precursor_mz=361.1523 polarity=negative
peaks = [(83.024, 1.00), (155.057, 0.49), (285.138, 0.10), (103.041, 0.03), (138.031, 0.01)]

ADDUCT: [M+HCOO]-
CANDIDATE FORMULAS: C9H26ClN6O2P (-0.8 ppm), C16H20N4O3 (+1.8 ppm), C11H18F2N8O (-9.7 ppm); 36 CHNOPSFCl formulas within 10 ppm
FORMULA: C16H20N4O3
PRECURSOR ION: C17H21N4O5-
FRAGMENTS: 285.138 C15H17N4O2-; 155.057 C5H7N4O2-; 83.024 C3H3N2O-
RDBE: 9
SMILES: c1(C2(CO)CCN(C(=O)NCc3nonc3C)C2)ccccc1
INSTRUMENT: Bruker timsTOF Pro 2
COLLISION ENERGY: 40 eV
CCS: 183.3
